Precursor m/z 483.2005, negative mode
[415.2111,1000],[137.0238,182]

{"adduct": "[M+Cl]-", "neutral_mass": "448.2308", "candidate_formulas": "C23H30F6N2 (-0.5 ppm), C21H36O10 (+0.6 ppm), C26H38ClO2P (+2.9 ppm), C30H34ClF (-4.9 ppm); 70 CHNOPSFCl formulas within 5 ppm", "formula": "C21H36O10", "class": "Terpene glycosides", "np_class": "Terpenoids; Monoterpenoids", "smiles": "CC(C)=CCCC(C)=CCOC1OC(COC2OCC(O)(CO)C2O)C(O)C(O)C1O", "instrument": "Orbitrap ID-X", "collision_energy": "30% (normalized)"}
